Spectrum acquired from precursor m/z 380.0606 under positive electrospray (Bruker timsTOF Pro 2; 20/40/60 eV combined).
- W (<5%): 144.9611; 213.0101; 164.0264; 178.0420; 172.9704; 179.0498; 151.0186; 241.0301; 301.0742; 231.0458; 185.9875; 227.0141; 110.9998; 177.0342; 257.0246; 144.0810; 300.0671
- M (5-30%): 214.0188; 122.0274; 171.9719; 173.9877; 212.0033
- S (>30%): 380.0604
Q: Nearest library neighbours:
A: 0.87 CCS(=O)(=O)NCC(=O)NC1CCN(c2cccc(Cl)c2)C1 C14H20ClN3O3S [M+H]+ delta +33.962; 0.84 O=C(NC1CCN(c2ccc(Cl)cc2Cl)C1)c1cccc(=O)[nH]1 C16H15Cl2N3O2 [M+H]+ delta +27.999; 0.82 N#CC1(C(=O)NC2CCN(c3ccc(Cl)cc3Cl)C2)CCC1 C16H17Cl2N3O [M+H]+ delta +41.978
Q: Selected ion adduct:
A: [M+H]+
Q: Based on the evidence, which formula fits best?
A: C14H19Cl2N3O3S
Q: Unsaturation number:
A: 6
Q: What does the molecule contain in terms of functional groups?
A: amide, aniline nitrogen, sulfonamide, benzene ring, pyrrolidine, aryl chloride
Q: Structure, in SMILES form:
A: CN(CC(=O)NC1CCN(c2ccc(Cl)cc2Cl)C1)S(C)(=O)=O
